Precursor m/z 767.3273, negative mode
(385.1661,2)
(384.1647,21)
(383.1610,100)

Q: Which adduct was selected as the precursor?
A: [2M-H]-
Q: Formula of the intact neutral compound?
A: C21H24N2O5
Q: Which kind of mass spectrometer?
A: Bruker timsTOF Pro 2
Q: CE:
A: 20 eV
Q: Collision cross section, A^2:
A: 276.7
